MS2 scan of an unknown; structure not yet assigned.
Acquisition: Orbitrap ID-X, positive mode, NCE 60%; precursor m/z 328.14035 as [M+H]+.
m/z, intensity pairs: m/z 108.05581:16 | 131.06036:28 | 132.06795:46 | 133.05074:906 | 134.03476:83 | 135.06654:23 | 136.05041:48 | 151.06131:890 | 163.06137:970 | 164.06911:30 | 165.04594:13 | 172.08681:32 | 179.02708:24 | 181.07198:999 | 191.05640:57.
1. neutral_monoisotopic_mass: 327.1331
2. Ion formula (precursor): C16H18N5O3+
3. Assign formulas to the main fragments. 163.06137 C7H7N4O+, 151.06131 C6H7N4O+, 133.05074 C6H5N4+
4. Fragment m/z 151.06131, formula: C6H7N4O+
5. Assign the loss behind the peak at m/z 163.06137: C9H11NO2
6. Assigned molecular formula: C16H17N5O3
7. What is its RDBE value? 11
8. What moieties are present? amide; benzene ring; pyrazole; pyrimidine
9. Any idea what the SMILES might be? CCOc1ccccc1NC(=O)Cn1cnc2c(cnn2C)c1=O
10. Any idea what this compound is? N-(2-ethoxyphenyl)-2-(1-methyl-4-oxo-1,4-dihydro-5H-pyrazolo[3,4-d]pyrimidin-5-yl)acetamide
